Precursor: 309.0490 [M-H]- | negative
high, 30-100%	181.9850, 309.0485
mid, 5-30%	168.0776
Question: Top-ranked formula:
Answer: C12H14N4O2S2
Question: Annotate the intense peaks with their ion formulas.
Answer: 181.9850 C6H4N3S2-
Question: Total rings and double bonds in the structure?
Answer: 8
Question: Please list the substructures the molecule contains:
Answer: amide; thiophene
Question: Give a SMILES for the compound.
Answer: NC(=O)CCCCC(=O)Nc1nc(-c2cccs2)ns1
Question: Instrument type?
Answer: Bruker timsTOF Pro 2
Question: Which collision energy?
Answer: 20 eV
Question: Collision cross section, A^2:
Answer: 169.8
